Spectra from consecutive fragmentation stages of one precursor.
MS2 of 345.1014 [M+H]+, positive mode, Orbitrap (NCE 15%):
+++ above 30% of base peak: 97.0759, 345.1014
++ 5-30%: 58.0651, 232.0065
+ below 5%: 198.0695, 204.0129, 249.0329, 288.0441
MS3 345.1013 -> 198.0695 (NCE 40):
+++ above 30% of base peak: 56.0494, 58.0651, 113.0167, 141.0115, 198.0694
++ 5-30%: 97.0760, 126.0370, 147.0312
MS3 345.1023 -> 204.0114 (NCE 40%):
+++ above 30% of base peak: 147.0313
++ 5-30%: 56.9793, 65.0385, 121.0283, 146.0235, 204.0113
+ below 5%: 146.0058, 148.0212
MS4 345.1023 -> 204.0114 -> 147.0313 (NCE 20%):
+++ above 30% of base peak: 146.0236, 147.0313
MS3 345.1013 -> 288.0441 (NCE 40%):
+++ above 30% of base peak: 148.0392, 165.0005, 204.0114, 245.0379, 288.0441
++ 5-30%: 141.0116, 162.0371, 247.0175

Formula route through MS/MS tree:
C16H17N4O3S+ -(C6H11N3O)-> C10H6NO2S+
C16H17N4O3S+ -(C3H7N)-> C13H10N3O3S+
FORMULA: C16H16N4O3S
SMILES: CNC(C)Cc1noc(-c2cnc(-c3ccc4c(c3)OCO4)s2)n1
